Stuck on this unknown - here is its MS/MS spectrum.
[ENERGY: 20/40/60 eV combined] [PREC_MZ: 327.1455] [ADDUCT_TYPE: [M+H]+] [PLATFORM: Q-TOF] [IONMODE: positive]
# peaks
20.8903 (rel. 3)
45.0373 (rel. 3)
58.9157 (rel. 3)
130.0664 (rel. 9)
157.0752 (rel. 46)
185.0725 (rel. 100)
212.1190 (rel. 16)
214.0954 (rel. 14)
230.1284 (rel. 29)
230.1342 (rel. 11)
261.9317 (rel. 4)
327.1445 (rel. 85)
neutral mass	326.1379
formula	C17H18N4O3
rdbe	11
smiles	CCN(C(=O)c1ccc2nc(C)c(C)nc2c1)C1CC(=O)NC1=O
